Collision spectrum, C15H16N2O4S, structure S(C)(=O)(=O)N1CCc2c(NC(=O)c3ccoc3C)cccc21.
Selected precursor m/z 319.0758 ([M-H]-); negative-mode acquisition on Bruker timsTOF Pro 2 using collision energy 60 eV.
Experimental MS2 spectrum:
strong (>30%): 131.062 [C8H7N2-] 157.041 [C9H5N2O-] 239.083 [C14H11N2O2-]
medium (5-30%): 81.035 [C5H5O-] 130.054 [C8H6N2-] 141.046 [C9H5N2-] 167.062 [C11H7N2-] 196.064 197.072 [C12H9N2O-] 211.088 [C13H11N2O-]
weak (<5%): 143.063 [C9H7N2-] 195.057 [C12H7N2O-]
